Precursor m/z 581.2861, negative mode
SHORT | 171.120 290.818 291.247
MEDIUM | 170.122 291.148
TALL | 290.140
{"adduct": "[2M-H]-", "formula": "C16H21NO4", "fragments": "290.140 C16H20NO4-", "groups": "ester; amide; phenol; benzene ring", "smiles": "CC1CCCCC1NC(=O)COC(=O)c1ccc(O)cc1", "instrument": "Bruker timsTOF Pro 2", "collision_energy": "40 eV", "ccs": "252.3"}
